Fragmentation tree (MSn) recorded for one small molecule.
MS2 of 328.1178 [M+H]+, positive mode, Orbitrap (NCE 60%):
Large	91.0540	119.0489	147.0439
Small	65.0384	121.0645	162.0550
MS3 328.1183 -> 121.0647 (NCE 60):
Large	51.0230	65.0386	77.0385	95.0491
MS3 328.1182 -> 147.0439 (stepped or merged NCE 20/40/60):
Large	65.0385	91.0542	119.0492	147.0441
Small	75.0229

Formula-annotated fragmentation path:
C18H18NO5+ -(C10H9NO4)-> C8H9O+
C18H18NO5+ -(C9H11NO3)-> C9H7O2+
1. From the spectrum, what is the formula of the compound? C18H17NO5
2. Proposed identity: (2S)-3-(4-hydroxyphenyl)-2-[3-(4-hydroxyphenyl)prop-2-enamido]propanoic acid
3. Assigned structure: O=C(C=Cc1ccc(O)cc1)NC(Cc1ccc(O)cc1)C(=O)O
4. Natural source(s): Theobroma cacao, Allium atroviolaceum
